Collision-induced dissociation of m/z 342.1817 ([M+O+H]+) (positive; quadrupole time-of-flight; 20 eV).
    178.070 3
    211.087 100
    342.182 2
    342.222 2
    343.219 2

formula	C19H23N3O2
fragments	211.087 C13H11N2O+
groups	methoxy, tertiary amine, benzene ring, furan, pyrazole
smiles	n1(C)cc(CN(C)C2CC(OC)C2)c(-c2cc3ccccc3o2)n1
